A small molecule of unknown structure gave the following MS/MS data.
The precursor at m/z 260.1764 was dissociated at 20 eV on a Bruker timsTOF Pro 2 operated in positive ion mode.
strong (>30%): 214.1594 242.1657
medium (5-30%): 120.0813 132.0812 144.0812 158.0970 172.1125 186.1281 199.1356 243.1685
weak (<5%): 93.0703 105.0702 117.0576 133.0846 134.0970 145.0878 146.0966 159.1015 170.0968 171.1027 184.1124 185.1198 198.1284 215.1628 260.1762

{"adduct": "[M+H]+", "neutral_mass": "259.1685", "precursor_ion": "C15H22N3O+", "fragments": "242.1657 C15H20N3+", "neutral_losses": "H2O (water) to 242.1657", "formula": "C15H21N3O", "rdbe": "7", "groups": "alcohol, benzene ring", "smiles": "CCC(C)(O)Cc1cn(-c2c(C)cccc2C)nn1", "name": "1-[1-(2,6-dimethylphenyl)-1H-1,2,3-triazol-4-yl]-2-methylbutan-2-ol"}
